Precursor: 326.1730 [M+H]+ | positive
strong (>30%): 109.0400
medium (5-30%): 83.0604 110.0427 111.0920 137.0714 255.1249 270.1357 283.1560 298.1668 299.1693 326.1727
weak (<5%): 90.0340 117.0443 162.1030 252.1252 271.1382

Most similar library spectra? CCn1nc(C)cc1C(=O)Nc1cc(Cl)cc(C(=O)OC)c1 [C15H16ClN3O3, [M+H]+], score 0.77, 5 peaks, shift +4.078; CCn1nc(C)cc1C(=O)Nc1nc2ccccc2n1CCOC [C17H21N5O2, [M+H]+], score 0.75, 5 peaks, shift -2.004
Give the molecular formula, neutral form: C16H19N7O
Major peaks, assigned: 137.0714 C7H9N2O+, 111.0920 C6H11N2+, 109.0400 C5H5N2O+, 90.0340 C6H4N+, 83.0604 C4H7N2+
What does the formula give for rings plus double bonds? 11
Molecular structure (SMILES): CCn1nc(C)cc1C(=O)Nc1cccc(-c2nnnn2CC)c1
Which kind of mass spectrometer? Bruker timsTOF Pro 2
Collision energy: stepped 20/40/60 eV
CCS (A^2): 177.9
